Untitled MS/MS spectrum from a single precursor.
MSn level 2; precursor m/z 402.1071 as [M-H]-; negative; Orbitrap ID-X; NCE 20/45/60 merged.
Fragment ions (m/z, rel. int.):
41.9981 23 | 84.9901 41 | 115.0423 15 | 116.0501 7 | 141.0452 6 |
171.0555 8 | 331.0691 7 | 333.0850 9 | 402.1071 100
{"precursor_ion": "C20H15F3N3O3-", "fragments": "171.0555 C10H7N2O-; 141.0452 C9H5N2-; 116.0501 C8H6N-; 115.0423 C8H5N-; 84.9901 CF3O-; 41.9981 CNO-", "diagnostic_ions": "41.9981 = cyanate", "formula": "C20H16F3N3O3", "rdbe": "13", "smiles": "O=C1NCCN(C(=O)c2ccc3cc[nH]c3c2)C1c1ccc(OC(F)(F)F)cc1"}
